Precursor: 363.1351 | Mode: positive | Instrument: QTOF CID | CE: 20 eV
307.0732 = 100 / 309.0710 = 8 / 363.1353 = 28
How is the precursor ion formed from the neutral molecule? [M+Na]+. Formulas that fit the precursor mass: C14H18F2N6O2 (-0.1 ppm), C16H24N2O4S (+0.6 ppm), C19H20F4O (+2.5 ppm), C11H19F3N6O3 (-3.5 ppm); 57 CHNOPSFCl formulas within 10 ppm. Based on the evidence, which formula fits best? C16H24N2O4S. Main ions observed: 307.0732 C12H16N2NaO4S+. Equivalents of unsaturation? 6. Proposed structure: CN(C)S(=O)(=O)c1ccc2c(c1)CCN2CC(=O)OC(C)(C)C.
